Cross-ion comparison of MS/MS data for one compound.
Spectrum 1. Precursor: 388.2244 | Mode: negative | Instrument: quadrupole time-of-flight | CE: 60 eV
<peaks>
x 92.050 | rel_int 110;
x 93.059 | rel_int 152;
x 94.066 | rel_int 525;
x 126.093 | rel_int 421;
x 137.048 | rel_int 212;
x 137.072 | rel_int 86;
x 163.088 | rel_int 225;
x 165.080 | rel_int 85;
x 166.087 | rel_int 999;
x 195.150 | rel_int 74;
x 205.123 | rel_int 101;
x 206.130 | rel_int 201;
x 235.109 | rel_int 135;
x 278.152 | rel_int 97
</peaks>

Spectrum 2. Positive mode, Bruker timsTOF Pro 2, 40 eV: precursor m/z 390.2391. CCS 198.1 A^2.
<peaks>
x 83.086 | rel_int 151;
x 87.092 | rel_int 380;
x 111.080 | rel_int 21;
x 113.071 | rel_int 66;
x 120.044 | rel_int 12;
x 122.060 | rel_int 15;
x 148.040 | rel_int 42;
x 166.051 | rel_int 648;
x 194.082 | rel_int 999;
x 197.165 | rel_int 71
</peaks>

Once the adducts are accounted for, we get 389.2317 from 388.2244 as [M-H]-; 389.2318 from 390.2391 as [M+H]+.
{"formula": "C21H31N3O4", "fragments": "from the [M-H]- precursor, 166.087 C9H12NO2-, 163.088 C9H11N2O-, 137.048 C7H7NO2-, 126.093 C7H12NO-, 94.066 C6H8N-", "smiles": "CCOC(=O)c1c(C)[nH]c(C(=O)N2CCN(C(=O)CC3CCCC3)CC2)c1C"}
